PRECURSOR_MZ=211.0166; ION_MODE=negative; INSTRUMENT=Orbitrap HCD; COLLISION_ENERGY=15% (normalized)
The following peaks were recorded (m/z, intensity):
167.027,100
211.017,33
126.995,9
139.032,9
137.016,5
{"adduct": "[M-H]-", "formula": "C10H9ClO3", "smiles": "C(C(=O)O)C1OCc2cc(Cl)ccc21"}
